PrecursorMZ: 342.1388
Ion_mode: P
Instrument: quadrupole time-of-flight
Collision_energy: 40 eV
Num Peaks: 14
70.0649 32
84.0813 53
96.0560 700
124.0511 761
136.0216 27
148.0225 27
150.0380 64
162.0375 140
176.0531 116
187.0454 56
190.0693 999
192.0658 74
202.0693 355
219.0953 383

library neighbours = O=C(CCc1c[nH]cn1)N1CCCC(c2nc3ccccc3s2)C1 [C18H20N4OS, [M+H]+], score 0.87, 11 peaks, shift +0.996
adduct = [M+H]+
formula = C17H19N5OS
precursor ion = C17H20N5OS+
smiles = O=C(CCc1nnc[nH]1)N1CCCC(c2nc3ccccc3s2)C1
